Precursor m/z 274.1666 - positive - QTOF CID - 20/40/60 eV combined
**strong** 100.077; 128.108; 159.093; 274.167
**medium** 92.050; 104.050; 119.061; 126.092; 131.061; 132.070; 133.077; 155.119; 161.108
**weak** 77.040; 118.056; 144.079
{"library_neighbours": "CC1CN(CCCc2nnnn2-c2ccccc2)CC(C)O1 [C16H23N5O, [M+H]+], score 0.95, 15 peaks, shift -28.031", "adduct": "[M+H]+", "neutral_mass": "273.1590", "candidate_formulas": "C14H19N5O (+1.3 ppm), C14H27NS2 (+3.0 ppm), C8H21F2N5O3 (-7.0 ppm); 9 CHNOPSFCl formulas within 10 ppm", "formula": "C14H19N5O", "smiles": "c1ccc(-n2nnnc2CCCN2CCOCC2)cc1"}
